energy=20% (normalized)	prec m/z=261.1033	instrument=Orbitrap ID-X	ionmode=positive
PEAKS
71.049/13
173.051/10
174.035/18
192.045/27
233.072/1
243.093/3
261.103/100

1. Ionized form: [M+H]+
2. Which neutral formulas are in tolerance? C14H13FN2O2 (-0.3 ppm), C11H17ClF4 (+2.0 ppm), C6H17FN4O4S (+2.2 ppm), C9H16F4N2S (-3.9 ppm); 13 CHNOPSFCl formulas within 5 ppm
3. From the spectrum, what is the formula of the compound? C14H13FN2O2
4. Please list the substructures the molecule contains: amide; benzene ring; pyridine; aryl fluoride
5. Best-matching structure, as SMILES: O=C(NC1CCOC1)c1cc(F)cc2cccnc12
6. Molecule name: 6-fluoro-N-(oxolan-3-yl)quinoline-8-carboxamide
